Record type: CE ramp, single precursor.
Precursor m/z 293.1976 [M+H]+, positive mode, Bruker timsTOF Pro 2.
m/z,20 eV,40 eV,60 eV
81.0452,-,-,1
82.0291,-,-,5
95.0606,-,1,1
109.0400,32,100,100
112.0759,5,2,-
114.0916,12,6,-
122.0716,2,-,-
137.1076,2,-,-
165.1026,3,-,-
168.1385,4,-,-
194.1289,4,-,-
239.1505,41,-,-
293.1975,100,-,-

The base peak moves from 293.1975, C15H25N4O2+, at the lowest energy to 109.0400, C5H5N2O+, at the highest.
fragments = 239.1505 C11H19N4O2+, 114.0916 C6H12NO+, 109.0400 C5H5N2O+
formula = C15H24N4O2
smiles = O1CCN(C)CC1CN(CC1CC1)C(=O)c1cnn(C)c1
